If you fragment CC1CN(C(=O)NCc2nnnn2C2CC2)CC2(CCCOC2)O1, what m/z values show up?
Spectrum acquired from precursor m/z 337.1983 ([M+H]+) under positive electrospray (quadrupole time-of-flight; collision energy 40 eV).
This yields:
97.065; 1000 / 88.076; 441 / 166.073; 427 / 154.124; 362 / 84.045; 256 / 115.076; 233 / 123.056; 226 / 70.065; 218
83.024; 217 / 172.134; 189 / 170.118; 176 / 198.113; 175 / 79.054; 165 / 126.092; 153 / 87.044; 148 / 197.129; 100
98.097; 69 / 128.109; 64 / 113.072; 62 / 85.065; 59
Collision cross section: 176.7
